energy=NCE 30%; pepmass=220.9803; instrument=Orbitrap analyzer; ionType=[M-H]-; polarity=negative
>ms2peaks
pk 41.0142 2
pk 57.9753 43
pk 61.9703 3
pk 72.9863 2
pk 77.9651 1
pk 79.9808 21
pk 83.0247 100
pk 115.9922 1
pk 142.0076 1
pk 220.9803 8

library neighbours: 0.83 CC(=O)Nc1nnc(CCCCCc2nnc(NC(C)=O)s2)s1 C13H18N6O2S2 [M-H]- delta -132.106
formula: C4H6N4O3S2
fragments: 79.9808 H2NO2S-
class: Organoheterocyclic compounds > Azoles > Thiadiazoles
groups: amide; sulfonamide
smiles: O=S(N)(=O)c1nnc(NC(C)=O)s1
name: acetazolamide
